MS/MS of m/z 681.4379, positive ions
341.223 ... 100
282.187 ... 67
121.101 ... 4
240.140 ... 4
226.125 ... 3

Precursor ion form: [2M+H]+
Monoisotopic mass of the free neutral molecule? 340.2151
From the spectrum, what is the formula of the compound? C21H28N2O2
Determine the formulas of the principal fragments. 341.223 C21H29N2O2+; 282.187 C19H24NO+; 240.140 C16H18NO+
Output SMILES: CCc1ccccc1NC(=O)C12CC3CC(CC(NC(C)=O)(C3)C1)C2
Name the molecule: 3-acetamido-N-(2-ethylphenyl)adamantane-1-carboxamide
Instrument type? Bruker timsTOF Pro 2
Which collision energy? 60 eV
CCS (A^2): 256.8
